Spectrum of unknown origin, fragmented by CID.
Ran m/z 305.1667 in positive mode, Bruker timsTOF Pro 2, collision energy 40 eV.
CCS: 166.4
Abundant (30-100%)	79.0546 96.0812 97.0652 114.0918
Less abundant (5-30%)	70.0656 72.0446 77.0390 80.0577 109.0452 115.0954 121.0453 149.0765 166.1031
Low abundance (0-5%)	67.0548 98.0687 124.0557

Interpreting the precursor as [M+H]+ gives M = 305.1667 - 1.0073, i.e. 304.1594 Da.
formula_candidates=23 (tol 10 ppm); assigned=C17H21FN2O2; error=+2.4 ppm; rdbe=8
Fragment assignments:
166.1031 C10H13FN+, loss of C7H9NO2
149.0765 C10H10F+, loss of C7H12N2O2
114.0918 C6H12NO+, loss of C11H10FNO
109.0452 C7H6F+, loss of C10H16N2O2; fluorobenzyl
97.0652 C6H9O+, loss of C11H13FN2O
96.0812 C6H10N+, loss of C11H12FNO2
79.0546 C6H7+, loss of C11H15FN2O2
77.0390 C6H5+, loss of C11H17FN2O2; phenyl
72.0446 C3H6NO+, loss of C14H16FNO
Here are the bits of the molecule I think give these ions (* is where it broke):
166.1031 *NCC1(c2cccc(F)c2)CC1
149.0765 *CC1(c2cccc(F)c2)CC1
114.0918 *NC1CC2CCC1O2
97.0652 *C1CC2CCC1O2
Conclusion: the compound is C(NC(=O)NC1CC2CCC1O2)C1(c2cccc(F)c2)CC1, formula C17H21FN2O2.
